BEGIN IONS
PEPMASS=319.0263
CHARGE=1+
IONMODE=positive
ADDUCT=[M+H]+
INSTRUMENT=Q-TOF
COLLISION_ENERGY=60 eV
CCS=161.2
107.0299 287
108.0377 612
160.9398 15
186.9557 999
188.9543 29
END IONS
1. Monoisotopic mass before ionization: 318.0179
2. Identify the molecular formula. C12H13BrF2N2O
3. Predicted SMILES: NC(=O)C1CC(F)CN1Cc1ccc(Br)c(F)c1
